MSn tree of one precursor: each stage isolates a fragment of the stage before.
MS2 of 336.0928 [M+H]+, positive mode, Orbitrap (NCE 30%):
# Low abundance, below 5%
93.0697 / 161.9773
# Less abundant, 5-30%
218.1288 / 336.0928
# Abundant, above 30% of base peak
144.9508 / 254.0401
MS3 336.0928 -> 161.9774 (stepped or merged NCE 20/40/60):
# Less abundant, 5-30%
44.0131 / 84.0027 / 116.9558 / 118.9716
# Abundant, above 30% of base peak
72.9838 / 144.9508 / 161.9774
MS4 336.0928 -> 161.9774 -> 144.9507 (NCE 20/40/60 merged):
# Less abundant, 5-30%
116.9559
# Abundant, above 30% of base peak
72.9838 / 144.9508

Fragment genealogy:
C16H19ClN3OS+ -(C11H14N2)-> C5H5ClNOS+ -(H3N)-> C5H2ClOS+
Neutral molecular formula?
C16H18ClN3OS
Structure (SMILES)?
Cc1cnn(C2CC3CCC(C2)N3C(=O)c2ccc(Cl)s2)c1
